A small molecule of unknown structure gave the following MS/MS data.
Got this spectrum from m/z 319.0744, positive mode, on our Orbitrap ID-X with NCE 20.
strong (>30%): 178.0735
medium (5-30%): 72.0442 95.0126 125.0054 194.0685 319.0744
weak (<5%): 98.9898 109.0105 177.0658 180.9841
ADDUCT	[M+H]+
NEUTRAL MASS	318.0674
PRECURSOR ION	C15H15N2O4S+
FORMULA	C15H14N2O4S
RDBE	10
GROUPS	sulfone, benzene ring, furan
SMILES	CN(C)c1oc(-c2ccco2)nc1S(=O)(=O)c1ccccc1
